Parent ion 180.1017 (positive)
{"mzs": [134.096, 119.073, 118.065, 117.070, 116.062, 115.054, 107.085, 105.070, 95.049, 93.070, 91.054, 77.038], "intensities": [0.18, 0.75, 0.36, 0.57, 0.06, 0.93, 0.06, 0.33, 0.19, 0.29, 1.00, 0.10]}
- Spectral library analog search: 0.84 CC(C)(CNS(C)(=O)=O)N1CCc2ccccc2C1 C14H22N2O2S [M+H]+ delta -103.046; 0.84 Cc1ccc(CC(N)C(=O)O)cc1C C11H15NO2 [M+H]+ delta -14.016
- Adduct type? [M+H]+
- Neutral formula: C10H13NO2
- Deduce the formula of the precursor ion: C10H14NO2+
- Can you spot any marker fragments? 91.054 = benzyl/tropylium; 77.038 = phenyl
- Which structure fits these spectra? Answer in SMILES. Cc1ccc(CC(N)C(=O)O)cc1
- Instrument: Orbitrap ID-X
- Collision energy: NCE 60
